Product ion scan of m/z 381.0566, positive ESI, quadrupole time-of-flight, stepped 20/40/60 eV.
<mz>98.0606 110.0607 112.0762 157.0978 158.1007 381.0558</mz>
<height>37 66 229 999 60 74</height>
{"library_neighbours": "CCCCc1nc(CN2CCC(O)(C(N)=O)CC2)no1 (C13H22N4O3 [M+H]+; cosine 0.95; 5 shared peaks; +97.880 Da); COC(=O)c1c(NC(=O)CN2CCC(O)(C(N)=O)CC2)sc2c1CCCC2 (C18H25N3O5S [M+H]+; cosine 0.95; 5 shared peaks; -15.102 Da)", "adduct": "[M+H]+", "neutral_mass": "380.0484", "formula": "C15H17BrN4O3", "precursor_ion": "C15H18BrN4O3+", "groups": "amide; alcohol; tertiary amine; benzene ring; piperidine; aryl bromide", "smiles": "NC(=O)C1(O)CCN(Cc2nnc(-c3ccccc3Br)o2)CC1"}
